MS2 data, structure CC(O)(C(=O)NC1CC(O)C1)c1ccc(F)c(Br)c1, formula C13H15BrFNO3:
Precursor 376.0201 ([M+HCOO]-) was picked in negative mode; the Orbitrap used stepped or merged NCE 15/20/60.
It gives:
Dominant (above 30% of base peak): 330.0141 [C13H14BrFNO3-]
Intermediate (5-30%): 41.9980 [CNO-] 44.9977 78.9183 [Br-] 86.0242 [C3H4NO2-] 137.0402 259.9720 [C12H7BrNO-]
Minor (below 5%): 117.0340 [C8H5O-]
